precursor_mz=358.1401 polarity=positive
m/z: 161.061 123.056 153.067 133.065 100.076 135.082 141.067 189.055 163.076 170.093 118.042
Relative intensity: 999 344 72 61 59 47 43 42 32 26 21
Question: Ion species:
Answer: [M+H]+
Question: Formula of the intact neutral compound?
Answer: C18H19N3O5
Question: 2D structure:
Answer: COc1ccc2c(CC(=O)NC3(c4ncon4)CCOCC3)coc2c1
Question: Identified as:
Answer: 2-(6-methoxy-1-benzofuran-3-yl)-N-[4-(1,2,4-oxadiazol-3-yl)oxan-4-yl]acetamide
Question: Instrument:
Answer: Bruker timsTOF Pro 2
Question: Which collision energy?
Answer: 40 eV
Question: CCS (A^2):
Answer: 177.9
